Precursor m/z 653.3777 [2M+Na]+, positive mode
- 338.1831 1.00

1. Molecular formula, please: C18H25N3O2
2. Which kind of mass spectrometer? Bruker timsTOF Pro 2
3. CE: stepped 20/40/60 eV
4. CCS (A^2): 257.3
